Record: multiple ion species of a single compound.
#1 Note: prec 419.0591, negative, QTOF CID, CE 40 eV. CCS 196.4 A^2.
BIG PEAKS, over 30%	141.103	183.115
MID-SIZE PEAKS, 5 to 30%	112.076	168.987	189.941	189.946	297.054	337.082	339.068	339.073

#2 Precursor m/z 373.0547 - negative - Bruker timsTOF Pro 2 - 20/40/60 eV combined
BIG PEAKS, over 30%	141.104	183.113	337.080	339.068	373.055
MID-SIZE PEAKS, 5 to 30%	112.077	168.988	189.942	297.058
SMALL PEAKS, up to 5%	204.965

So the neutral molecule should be 374.0609 from 419.0591 as [M+HCOO]-; 374.0620 from 373.0547 as [M-H]-.
{"formula": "C16H20Cl2N2O2S", "fragments": "from the [M-H]- precursor, 337.080 C16H18ClN2O2S-; 189.942 C7H4Cl2S-; 183.113 C9H15N2O2-; 141.104 C7H13N2O-; 112.077 C6H10NO-", "smiles": "CC(=O)N1CCC(NC(=O)CSCc2ccc(Cl)cc2Cl)CC1"}
